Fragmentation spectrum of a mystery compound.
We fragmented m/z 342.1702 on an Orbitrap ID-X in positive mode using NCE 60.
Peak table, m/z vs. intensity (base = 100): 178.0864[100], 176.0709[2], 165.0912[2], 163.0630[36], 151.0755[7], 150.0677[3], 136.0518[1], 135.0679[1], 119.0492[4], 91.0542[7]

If [M+H]+ is correct, the neutral compound is 342.1702 - 1.0073 = 341.1629 Da.
Candidates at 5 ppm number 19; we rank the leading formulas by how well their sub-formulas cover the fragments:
C20H23NO4 +0.6 ppm, 100%
C13H23N7O2S -1.4 ppm, 100%
C17H24FNO5 -2.7 ppm, 100%
Parsimony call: C20H23NO4 (+0.6 ppm, RDBE 10) beats C13H23N7O2S, which covers the fragments equally but needs more heteroatom kinds.
Annotated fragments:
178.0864 C10H12NO2+, loss of C10H12O2
163.0630 C9H9NO2+, loss of C11H15O2
151.0755 C9H11O2+, loss of C11H13NO2
119.0492 C8H7O+, loss of C12H17NO3
91.0542 C7H7+, loss of C13H17NO4; benzyl/tropylium
Assign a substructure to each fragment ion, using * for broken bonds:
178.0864 *C1c2cc(OC)c(O)cc2CCN1*
Name: (+)-Corypalmine; Formula: C20H23NO4; SMILES: COc1cc2c(cc1O)CCN1Cc3c(ccc(OC)c3OC)CC21
Class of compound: Alkaloids and derivatives > Protoberberine alkaloids and derivatives
